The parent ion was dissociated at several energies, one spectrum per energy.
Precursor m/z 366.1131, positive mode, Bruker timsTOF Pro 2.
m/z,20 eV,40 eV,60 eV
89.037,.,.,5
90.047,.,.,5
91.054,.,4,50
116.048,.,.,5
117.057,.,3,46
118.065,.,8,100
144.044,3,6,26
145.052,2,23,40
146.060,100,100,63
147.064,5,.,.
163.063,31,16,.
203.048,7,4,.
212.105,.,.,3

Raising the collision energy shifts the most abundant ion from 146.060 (C9H8NO+) to 118.065 (C8H8N+).
Question: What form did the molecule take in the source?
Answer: [M+H]+
Question: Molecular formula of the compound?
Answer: C16H19N3O5S
Question: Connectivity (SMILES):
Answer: COCn1nc(C)c(S(=O)(=O)N2CCc3cccc(C(=O)O)c32)c1C
Question: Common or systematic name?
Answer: 1-{[1-(methoxymethyl)-3,5-dimethyl-1H-pyrazol-4-yl]sulfonyl}-2,3-dihydro-1H-indole-7-carboxylic acid
